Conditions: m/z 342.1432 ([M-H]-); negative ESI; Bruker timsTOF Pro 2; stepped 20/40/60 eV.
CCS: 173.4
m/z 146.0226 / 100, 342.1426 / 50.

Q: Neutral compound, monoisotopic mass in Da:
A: 343.1508
Q: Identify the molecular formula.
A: C16H20F3N3O2
Q: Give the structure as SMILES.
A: C(F)(F)(F)c1ncccc1C(=O)N1CCCC(NC(=O)C(C)C)C1
